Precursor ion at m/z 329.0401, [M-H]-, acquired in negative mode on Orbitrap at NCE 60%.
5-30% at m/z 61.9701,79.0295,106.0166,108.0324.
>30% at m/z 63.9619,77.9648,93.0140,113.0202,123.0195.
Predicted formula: C13H12F2N2O4S
Which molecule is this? 2,5-DIFLUOROBENZYL 2,5-DIMETHYL-2H-1,2,6-THIADIAZINE-4-CARBOXYLATE 1,1-DIOXIDE
Structure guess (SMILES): c1(F)ccc(F)c(COC(=O)C2=CN(C)S(=O)(=O)N=C2C)c1
